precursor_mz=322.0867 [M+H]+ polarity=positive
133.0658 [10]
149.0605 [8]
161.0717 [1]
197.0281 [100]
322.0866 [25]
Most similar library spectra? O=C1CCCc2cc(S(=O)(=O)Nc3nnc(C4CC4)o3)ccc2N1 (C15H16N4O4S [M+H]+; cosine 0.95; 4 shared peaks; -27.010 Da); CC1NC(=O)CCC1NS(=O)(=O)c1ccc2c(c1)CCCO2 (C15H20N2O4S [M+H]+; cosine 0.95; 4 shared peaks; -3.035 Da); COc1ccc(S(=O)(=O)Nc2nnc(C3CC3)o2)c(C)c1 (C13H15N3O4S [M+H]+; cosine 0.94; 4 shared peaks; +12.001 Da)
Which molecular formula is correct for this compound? C14H15N3O4S
Calculated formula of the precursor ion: C14H16N3O4S+
Major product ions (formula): 197.0281 C9H9O3S+; 133.0658 C9H9O+
For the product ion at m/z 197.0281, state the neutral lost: C5H7N3O
Sum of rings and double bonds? 9
Any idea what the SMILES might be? CC1Cc2cc(S(=O)(=O)Nc3nnc(C4CC4)o3)ccc2O1
Which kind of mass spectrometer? Bruker timsTOF Pro 2
Energy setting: 20 eV
